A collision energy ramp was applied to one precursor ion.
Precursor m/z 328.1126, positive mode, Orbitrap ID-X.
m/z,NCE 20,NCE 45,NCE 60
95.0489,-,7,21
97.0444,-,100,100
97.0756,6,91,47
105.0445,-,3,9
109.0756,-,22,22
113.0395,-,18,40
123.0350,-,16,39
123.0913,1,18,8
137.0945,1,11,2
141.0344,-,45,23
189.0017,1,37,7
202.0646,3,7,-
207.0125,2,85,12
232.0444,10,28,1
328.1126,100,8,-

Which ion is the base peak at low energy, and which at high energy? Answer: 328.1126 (C14H19FN3O3S+) and 97.0444 (C6H6F+), respectively.
Question: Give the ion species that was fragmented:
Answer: [M+H]+
Question: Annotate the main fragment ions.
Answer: 189.0017 C7H6FO3S+, 137.0945 C7H11N3+, 123.0913 C7H11N2+, 113.0395 C6H6FO+, 109.0756 C6H9N2+, 97.0756 C5H9N2+, 97.0444 C6H6F+
Question: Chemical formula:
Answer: C14H18FN3O3S
Question: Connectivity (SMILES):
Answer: COc1ccc(F)cc1S(=O)(=O)NCCn1nc(C)cc1C
